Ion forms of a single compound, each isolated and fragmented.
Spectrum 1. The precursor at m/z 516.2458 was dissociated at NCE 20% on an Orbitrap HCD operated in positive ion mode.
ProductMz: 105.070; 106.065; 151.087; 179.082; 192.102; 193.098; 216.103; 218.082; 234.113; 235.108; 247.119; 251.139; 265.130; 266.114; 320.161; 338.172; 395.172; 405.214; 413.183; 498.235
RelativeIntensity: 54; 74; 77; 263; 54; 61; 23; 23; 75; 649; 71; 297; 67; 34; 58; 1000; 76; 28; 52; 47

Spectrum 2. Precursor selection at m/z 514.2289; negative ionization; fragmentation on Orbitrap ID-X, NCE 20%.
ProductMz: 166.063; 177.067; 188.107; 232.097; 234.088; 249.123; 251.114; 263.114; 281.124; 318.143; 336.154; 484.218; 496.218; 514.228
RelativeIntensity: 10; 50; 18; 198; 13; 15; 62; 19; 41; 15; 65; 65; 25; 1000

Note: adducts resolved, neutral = 515.2385 from 516.2458 as [M+H]+; 515.2362 from 514.2289 as [M-H]-.
Formula:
C25H33N5O7
Assign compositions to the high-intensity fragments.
from the [M-H]- precursor, 484.218 C24H30N5O6-; 281.124 C12H17N4O4-; 232.097 C13H14NO3-; 177.067 C9H9N2O2-
Identify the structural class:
Peptidomimetics / Hybrid peptides
Structure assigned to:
Asterinin D
Resolved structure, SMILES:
CCC(NC(=O)CC(NC(=O)C(CO)NC(=O)C(CC)NC(=O)c1ccc[nH]1)c1ccccc1)C(=O)O
